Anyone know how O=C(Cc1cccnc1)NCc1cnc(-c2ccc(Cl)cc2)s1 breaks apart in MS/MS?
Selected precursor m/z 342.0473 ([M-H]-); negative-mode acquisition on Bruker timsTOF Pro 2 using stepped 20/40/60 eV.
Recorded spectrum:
92.0504   100 <C6H6N->
111.9854   42
161.0331   2
171.0571   27
193.9831   51 <C9H5ClNS->
248.9899   41 <C11H6ClN2OS->
342.0477   53 <C17H13ClN3OS->
